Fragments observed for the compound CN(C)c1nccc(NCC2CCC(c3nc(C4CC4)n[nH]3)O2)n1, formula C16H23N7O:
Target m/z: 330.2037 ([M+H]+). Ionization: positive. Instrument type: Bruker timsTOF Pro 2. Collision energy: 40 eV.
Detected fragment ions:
122.072 26 C6H8N3+
136.087 19 C7H10N3+
138.067 21 C6H8N3O+
139.098 87 C6H11N4+
140.082 12 C6H10N3O+
148.087 29 C8H10N3+
150.103 13 C8H12N3+
151.099 38 C7H11N4+
161.083 9 C8H9N4+
164.118 11 C9H14N3+
165.115 11 C8H13N4+
174.103 48 C10H12N3+
177.114 78 C9H13N4+
181.109 33 C8H13N4O+
189.114 12 C10H13N4+
192.114 39 C10H14N3O+
203.130 19 C11H15N4+
207.125 12 C10H15N4O+
221.140 100 C11H17N4O+
330.204 37 C16H24N7O+
CCS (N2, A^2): 182.5
